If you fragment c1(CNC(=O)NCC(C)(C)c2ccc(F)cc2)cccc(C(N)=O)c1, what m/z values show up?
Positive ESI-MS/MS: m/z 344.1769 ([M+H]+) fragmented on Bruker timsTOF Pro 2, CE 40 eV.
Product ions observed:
Intense (30-100%): m/z 109.045	160.040	134.060
Moderate (5-30%): m/z 327.150	151.091	177.067	106.065	250.123	166.103	123.061	89.039	132.044	207.117
Faint (0-5%): m/z 222.091	149.076	310.124	227.122	79.054	77.039	91.055
